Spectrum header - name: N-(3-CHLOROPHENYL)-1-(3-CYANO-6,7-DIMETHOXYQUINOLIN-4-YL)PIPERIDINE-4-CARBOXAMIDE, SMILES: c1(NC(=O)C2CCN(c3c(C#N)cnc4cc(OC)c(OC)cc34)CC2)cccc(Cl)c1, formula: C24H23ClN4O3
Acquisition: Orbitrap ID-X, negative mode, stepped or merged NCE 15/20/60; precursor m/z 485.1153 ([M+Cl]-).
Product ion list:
over 30%:
213.0534	449.1388	228.0769
5 to 30%:
198.0299	126.0109	485.1154	212.0454
up to 5%:
184.0504
